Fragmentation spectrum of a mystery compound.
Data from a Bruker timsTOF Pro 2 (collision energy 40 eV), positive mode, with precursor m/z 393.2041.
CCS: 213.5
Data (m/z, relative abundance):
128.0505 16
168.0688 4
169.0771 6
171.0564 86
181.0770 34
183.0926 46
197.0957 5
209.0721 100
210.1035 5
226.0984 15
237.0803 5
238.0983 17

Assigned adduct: [M+H]+. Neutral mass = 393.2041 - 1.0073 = 392.1968 Da.
Mass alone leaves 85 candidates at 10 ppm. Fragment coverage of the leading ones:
C18H25FN6O3 -1.0 ppm, 65%
C12H26FN10O2P +1.6 ppm, 77%
C21H24N6O2 +1.9 ppm, 100%
C16H25ClN10 +4.1 ppm, 93%
C21H24N6O2 was retained as the molecular formula: +1.9 ppm, RDBE 13, best fragment agreement.
Fragment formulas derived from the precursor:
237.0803 C13H9N4O+, loss of C8H16N2O
128.0505 C9H6N+, loss of C12H19N5O2
The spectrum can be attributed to N-cyclopentyl-3-{[5-methyl-1-(quinolin-5-yl)-1H-1,2,3-triazol-4-yl]formamido}propanamide, C21H24N6O2, Cc1c(C(=O)NCCC(=O)NC2CCCC2)nnn1-c1cccc2ncccc12.
